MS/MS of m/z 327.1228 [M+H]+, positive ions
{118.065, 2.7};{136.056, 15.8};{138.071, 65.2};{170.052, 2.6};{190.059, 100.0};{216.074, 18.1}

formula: C15H14F4N4
fragments: 216.074 C9H9F3N3+, 190.059 C7H7F3N3+, 138.071 C8H9FN+
smiles: Fc1ccc(N2CCN(c3nccc(C(F)(F)F)n3)CC2)cc1
instrument: Orbitrap ID-X
collision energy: 45% (normalized)
